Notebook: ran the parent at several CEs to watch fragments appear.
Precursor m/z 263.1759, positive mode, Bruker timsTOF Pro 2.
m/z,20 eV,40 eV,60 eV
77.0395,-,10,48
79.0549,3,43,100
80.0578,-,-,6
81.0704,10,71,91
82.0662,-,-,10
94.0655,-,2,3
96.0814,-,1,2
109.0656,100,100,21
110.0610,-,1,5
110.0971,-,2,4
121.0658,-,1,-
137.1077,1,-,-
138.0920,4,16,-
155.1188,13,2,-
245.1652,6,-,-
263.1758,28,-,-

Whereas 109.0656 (C7H9O+) is the most intense fragment under gentle conditions, 79.0549 (C6H7+) prevails under harsh ones.
Question: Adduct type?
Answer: [M+H]+
Question: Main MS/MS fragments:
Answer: 155.1188 C8H15N2O+; 138.0920 C8H12NO+; 109.0656 C7H9O+; 82.0662 C5H8N+; 81.0704 C6H9+; 79.0549 C6H7+; 77.0395 C6H5+
Question: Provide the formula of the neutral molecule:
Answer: C15H22N2O2
Question: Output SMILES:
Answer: O=C1CCC(NC(=O)C2C3CCCC32)C2(CCC2)N1
